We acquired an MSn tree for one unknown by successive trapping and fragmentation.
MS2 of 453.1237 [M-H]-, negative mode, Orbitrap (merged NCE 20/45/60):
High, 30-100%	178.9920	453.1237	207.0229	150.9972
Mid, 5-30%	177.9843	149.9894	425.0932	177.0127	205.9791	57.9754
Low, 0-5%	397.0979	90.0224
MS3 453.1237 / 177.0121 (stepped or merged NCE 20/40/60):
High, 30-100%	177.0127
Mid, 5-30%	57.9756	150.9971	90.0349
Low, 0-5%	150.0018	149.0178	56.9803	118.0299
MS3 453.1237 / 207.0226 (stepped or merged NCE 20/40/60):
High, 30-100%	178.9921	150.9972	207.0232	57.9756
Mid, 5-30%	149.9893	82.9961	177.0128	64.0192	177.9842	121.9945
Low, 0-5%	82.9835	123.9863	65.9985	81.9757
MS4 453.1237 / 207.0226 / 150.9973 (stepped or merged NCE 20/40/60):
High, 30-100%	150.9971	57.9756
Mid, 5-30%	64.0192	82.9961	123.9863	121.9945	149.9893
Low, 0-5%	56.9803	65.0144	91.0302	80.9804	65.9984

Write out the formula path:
C22H21N4O5S-, minus C14H16N2O4 gives C8H5N2OS-
C22H21N4O5S-, minus C13H14N2O3 gives C9H7N2O2S-, minus C3H4O gives C6H3N2OS-
formula	C22H22N4O5S
smiles	Cn1ccc(C(=O)N2CCCCC2C(=O)Nc2nc3cc4c(cc3s2)OCCO4)cc1=O
